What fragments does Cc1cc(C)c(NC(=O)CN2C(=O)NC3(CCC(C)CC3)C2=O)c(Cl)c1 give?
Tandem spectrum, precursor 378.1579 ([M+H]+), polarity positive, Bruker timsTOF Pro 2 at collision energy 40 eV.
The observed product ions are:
  [95.0856:6]
  [107.0857:2]
  [123.0807:3]
  [124.1125:18]
  [138.0920:9]
  [167.1184:100]
  [195.1132:7]
Collision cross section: 189.6
